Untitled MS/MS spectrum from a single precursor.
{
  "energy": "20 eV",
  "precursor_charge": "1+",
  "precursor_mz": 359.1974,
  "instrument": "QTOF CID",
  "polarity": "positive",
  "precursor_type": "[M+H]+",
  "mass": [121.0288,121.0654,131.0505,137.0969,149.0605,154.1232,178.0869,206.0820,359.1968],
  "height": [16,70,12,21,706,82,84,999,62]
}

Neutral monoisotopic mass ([M+H]+): 359.1974 - 1.0073 = 358.1901 Da
10 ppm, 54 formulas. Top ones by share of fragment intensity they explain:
C20H26N2O4 +2.4 ppm, 99%
C15H27ClN6O2 +4.8 ppm, 100%
C14H27N6O3P +5.3 ppm, 100%
Rather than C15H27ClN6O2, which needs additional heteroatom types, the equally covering C20H26N2O4 is selected (+2.4 ppm, RDBE 9).
Here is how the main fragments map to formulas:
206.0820 C11H12NO3+, loss of C9H15NO
178.0869 C10H12NO2+, loss of C10H15NO2
154.1232 C9H16NO+, loss of C11H11NO3
149.0605 C9H9O2+, loss of C11H18N2O2
121.0654 C8H9O+, loss of C12H18N2O3
Rough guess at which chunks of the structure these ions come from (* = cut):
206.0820 *C(=O)CNC(=O)c1ccccc1OCC
178.0869 *CNC(=O)c1ccccc1OCC
154.1232 *NC1C2CCOC2C12CCC2
149.0605 *C(=O)c1ccccc1OCC
Structure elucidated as CCOc1ccccc1C(=O)NCC(=O)NC1C2CCOC2C12CCC2; its formula is C20H26N2O4.
